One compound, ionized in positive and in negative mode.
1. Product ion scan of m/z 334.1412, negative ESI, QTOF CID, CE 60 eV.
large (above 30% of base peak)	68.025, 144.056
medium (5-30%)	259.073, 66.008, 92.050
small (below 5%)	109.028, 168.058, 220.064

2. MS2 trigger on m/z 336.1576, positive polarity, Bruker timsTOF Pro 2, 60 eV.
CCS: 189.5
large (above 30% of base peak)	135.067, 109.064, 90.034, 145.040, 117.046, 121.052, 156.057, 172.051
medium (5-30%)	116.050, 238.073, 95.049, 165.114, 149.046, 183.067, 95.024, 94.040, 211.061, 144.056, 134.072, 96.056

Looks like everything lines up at 335.1485 from 334.1412 as [M-H]-, 335.1503 from 336.1576 as [M+H]+ neutral.
{"formula": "C17H17N7O", "fragments": "from the [M+H]+ precursor, 156.057 C9H6N3+; 135.067 C6H7N4+; 121.052 C5H5N4+; 117.046 C7H5N2+; 90.034 C6H4N+", "smiles": "c1cc(C(=O)Nc2cncnc2N2CCCC2)ccc1-n1cnnc1"}
